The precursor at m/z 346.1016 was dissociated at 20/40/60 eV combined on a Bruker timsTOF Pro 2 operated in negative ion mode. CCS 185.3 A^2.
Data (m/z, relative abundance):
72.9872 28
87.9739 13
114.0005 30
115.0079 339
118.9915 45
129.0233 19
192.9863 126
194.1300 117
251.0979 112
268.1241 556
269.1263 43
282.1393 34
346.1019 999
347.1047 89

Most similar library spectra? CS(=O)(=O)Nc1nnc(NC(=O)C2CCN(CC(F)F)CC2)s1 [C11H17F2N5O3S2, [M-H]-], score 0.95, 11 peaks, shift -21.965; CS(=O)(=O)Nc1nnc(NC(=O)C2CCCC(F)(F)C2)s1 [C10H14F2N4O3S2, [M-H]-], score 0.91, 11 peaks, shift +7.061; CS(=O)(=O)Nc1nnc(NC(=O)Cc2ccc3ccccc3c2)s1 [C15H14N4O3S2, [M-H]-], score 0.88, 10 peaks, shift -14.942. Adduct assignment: [M-H]-. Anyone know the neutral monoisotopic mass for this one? 347.1086. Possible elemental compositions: C12H21N5O3S2 (+0.8 ppm), C17H15F2N3O3 (+2.1 ppm), C13H14FN9S (+3.4 ppm), C17H15F6N (-5.7 ppm), C8H23ClN7O2PS (+8.3 ppm); 80 CHNOPSFCl formulas within 10 ppm. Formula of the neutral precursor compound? C12H21N5O3S2. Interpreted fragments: 268.1241 C11H18N5OS-, 251.0979 C11H15N4OS-, 192.9863 C3H5N4O2S2-, 115.0079 C2H3N4S-. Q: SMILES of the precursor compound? CS(=O)(=O)Nc1nnc(NC(=O)C2CCCCCCC2N)s1.
